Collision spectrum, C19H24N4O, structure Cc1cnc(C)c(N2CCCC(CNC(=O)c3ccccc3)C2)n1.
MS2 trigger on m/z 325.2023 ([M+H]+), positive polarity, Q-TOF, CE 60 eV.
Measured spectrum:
77.0389	100	C6H5+
80.0498	8	C5H6N+
105.0339	73	C7H5O+
107.0608	20	C6H7N2+
109.0763	5	C6H9N2+
136.0874	6	C7H10N3+
150.1029	6	C8H12N3+
Collision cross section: 177.9
